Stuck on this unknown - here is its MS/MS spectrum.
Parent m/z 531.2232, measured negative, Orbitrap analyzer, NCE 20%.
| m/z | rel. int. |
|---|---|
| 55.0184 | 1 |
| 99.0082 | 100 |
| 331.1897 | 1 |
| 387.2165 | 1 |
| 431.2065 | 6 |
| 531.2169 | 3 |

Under [M-H]-, neutral M equals 531.2232 + 1.0073 = 532.2305 Da.
At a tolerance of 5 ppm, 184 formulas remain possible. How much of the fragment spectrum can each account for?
C26H38F2O7S -0.3 ppm, 100%
C20H40N2O12S +0.5 ppm, 100%
C28H36O10 -0.7 ppm, 99%
C23H37ClN4O8 +0.9 ppm, 100%
Rather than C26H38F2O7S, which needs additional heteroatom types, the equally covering C28H36O10 is selected (-0.7 ppm, RDBE 11).
Candidate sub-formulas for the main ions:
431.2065 C24H31O7-, loss of C4H4O3
99.0082 C4H3O3-, loss of C24H32O7
What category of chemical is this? Lipids and lipid-like molecules > Prenol lipids > Terpene lactones
The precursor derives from Dehydroandrographolide succinate (C28H36O10), SMILES C=C1CCC2C(C)(COC(=O)CCC(=O)O)C(OC(=O)CCC(=O)O)CCC2(C)C1C=CC1=CCOC1=O.
